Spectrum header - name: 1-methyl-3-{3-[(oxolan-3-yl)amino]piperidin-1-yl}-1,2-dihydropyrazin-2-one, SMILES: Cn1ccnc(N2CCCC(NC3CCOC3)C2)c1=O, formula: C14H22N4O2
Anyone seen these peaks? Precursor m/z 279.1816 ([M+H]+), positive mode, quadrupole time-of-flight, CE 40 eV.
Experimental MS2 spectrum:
(83.0605, 3) (C4H7N2+)
(111.0556, 5) (C5H7N2O+)
(122.0610, 4) (C7H8NO+)
(123.0551, 3) (C6H7N2O+)
(126.0673, 5) (C5H8N3O+)
(136.0873, 2) (C7H10N3+)
(138.0666, 34) (C6H8N3O+)
(149.0716, 3) (C8H9N2O+)
(150.0670, 5) (C7H8N3O+)
(151.0872, 8) (C8H11N2O+)
(163.0873, 8) (C9H11N2O+)
(164.0824, 67) (C8H10N3O+)
(175.0870, 5) (C10H11N2O+)
(192.1139, 100) (C10H14N3O+)
CCS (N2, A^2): 162.3
